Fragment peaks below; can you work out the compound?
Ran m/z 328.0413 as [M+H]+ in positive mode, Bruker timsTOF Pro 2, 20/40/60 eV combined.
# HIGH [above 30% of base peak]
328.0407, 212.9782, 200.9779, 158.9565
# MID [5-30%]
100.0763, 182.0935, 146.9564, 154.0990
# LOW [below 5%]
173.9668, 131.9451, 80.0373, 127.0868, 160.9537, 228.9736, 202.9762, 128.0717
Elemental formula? C11H14BrN5O2. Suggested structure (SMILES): CC1CNCC(c2nc(Cn3cc(Br)cn3)no2)O1. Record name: (2R,6R)-2-{3-[(4-bromo-1H-pyrazol-1-yl)methyl]-1,2,4-oxadiazol-5-yl}-6-methylmorpholine.
